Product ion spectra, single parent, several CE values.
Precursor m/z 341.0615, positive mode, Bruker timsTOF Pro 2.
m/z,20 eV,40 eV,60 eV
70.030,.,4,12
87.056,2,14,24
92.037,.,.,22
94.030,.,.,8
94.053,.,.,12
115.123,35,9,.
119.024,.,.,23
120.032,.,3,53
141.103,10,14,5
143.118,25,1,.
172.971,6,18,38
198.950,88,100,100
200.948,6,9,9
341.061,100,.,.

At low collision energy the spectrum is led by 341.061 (C13H18BrN4O2+); at high energy, 198.950 (C6H4BrN2O+) takes over.
- Ionization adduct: [M+H]+
- Assign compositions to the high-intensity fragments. 198.950 C6H4BrN2O+; 172.971 C5H6BrN2+; 143.118 C7H15N2O+; 141.103 C7H13N2O+; 120.032 C6H4N2O+; 119.024 C6H3N2O+; 115.123 C6H15N2+; 94.053 C5H6N2+
- State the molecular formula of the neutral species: C13H17BrN4O2
- Candidate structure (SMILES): CC(C)C1C(=O)NCCN1C(=O)Nc1ccncc1Br
